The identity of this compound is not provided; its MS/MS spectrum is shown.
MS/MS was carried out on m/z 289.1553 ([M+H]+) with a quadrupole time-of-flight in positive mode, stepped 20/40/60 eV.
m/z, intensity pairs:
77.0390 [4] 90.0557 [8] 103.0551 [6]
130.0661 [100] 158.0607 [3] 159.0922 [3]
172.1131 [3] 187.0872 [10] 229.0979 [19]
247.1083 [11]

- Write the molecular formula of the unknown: C16H20N2O3
- Top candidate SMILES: CC(C)OC(=O)CCNC(=O)Cc1c[nH]c2ccccc12
